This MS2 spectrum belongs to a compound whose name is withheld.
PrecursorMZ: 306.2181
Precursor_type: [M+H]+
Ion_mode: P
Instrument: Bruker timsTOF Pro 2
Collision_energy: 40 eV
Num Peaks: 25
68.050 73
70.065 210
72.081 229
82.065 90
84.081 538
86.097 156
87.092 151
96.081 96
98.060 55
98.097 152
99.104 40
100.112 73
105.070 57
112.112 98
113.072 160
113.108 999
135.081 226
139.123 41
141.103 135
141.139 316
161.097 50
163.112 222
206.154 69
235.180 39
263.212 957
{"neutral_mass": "305.2103", "precursor_ion": "C17H28N3O2+", "fragments": "263.212 C16H27N2O+, 163.112 C11H15O+, 141.139 C8H17N2+, 135.081 C9H11O+, 113.108 C6H13N2+, 84.081 C5H10N+, 72.081 C4H10N+, 70.065 C4H8N+", "neutral_losses": "CHNO (isocyanic acid) to 263.212", "formula": "C17H27N3O2", "rdbe": "6", "groups": "tertiary amine; urea; benzene ring", "name": "4-[3-(2,6-dimethylphenoxy)propyl]-1,4-diazepane-1-carboxamide", "smiles": "Cc1cccc(C)c1OCCCN1CCCN(C(N)=O)CC1"}
